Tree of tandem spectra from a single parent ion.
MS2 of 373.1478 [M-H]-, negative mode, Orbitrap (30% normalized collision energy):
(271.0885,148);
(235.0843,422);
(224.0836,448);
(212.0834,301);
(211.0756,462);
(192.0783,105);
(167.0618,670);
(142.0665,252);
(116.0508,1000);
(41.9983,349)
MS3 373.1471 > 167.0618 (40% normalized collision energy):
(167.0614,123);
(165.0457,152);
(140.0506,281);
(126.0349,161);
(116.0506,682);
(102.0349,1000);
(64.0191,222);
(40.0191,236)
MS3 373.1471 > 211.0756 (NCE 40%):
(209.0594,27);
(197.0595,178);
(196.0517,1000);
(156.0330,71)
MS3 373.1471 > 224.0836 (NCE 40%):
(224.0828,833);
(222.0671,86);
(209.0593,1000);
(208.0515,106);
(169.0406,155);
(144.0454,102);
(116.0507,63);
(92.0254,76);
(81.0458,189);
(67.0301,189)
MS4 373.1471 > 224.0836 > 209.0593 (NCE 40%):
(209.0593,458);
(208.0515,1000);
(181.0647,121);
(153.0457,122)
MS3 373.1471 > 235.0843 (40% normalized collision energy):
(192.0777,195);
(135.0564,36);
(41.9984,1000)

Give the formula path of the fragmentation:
C22H18FN4O- -(C11H11FN2O)-> C11H7N2-
C22H18FN4O- -(C10H9FN)-> C12H9N3O-
C22H18FN4O- -(C9H8FN)-> C13H10N3O- -(CH3)-> C12H7N3O-
FORMULA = C22H19FN4O
SMILES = Cn1ccnc1C(NC(=O)C1CC1c1ccc(C#N)cc1)c1ccccc1F
